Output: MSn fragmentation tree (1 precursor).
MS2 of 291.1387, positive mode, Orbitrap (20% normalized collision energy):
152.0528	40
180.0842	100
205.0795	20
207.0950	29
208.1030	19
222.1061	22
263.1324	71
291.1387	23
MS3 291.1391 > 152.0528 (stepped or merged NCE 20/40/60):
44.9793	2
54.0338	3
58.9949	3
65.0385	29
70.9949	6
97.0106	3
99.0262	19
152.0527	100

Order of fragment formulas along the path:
C13H19N6S+ -(C5H9N5)-> C8H10NS+
{"adduct": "[M+H]+", "formula": "C13H18N6S", "smiles": "Cn1nnnc1N1CCCC(c2nc3c(s2)CCC3)C1"}
